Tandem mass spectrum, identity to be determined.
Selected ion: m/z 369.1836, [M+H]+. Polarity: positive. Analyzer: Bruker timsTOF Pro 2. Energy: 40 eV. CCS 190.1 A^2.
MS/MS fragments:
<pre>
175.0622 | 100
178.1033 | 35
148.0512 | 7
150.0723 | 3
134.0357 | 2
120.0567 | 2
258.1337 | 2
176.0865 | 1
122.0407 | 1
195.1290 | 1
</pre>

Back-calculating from [M+H]+, 369.1836 - 1.0073 yields a neutral mass of 368.1763 Da.
Formula: C19H21FN6O, +0.6 ppm, RDBE 12 (one of 67 candidates at 10 ppm).
Here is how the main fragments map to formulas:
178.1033 C11H13FN+, loss of C8H9N5O
175.0622 C8H7N4O+, loss of C11H15FN2
148.0512 C7H6N3O+, loss of C12H16FN3
Substructures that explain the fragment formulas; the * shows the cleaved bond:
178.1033 *C1CCCN(c2cccc(F)c2)C1
175.0622 *C(=O)c1c[nH]nc1-c1cnn(C)c1
Hit: N-[1-(3-fluorophenyl)piperidin-3-yl]-1'-methyl-1H,1'H-[3,4'-bipyrazole]-4-carboxamide, C19H21FN6O, C1C(NC(=O)c2c[nH]nc2-c2cnn(C)c2)CCCN1c1cccc(F)c1
